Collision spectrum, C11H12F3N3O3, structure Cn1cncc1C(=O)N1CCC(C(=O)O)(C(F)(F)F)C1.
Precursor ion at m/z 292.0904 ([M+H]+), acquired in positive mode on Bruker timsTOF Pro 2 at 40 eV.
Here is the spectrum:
over 30%: 292.091 / 228.095 / 146.042 / 138.061 / 109.040
5 to 30%: 246.085 / 160.021 / 141.070 / 137.021 / 118.047 / 111.056 / 109.026 / 103.036 / 83.061 / 81.045
up to 5%: 126.043 / 98.041 / 91.036 / 82.053 / 70.029
CCS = 159.9
